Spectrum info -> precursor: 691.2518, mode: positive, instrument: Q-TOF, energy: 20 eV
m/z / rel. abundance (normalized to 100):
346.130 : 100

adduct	[2M+H]+
formula	C19H15N5O2
